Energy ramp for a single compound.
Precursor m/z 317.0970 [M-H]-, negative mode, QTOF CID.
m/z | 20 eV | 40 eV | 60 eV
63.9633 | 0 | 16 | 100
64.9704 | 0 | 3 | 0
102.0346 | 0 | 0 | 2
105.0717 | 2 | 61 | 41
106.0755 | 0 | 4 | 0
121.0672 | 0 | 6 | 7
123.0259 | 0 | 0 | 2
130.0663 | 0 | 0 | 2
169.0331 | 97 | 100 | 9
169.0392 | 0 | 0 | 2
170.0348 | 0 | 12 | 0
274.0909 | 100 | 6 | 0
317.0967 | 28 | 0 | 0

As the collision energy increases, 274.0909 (C15H16NO2S-) gives way to 63.9633 (O2S-) as the dominant ion.
Q: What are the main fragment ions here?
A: 274.0909 C15H16NO2S-, 169.0331 C8H9O2S-, 105.0717 C8H9-, 63.9633 O2S-
Q: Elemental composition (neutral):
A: C16H18N2O3S
Q: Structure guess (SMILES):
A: Cc1ccc(C)c(S(=O)(=O)NC(C(N)=O)c2ccccc2)c1
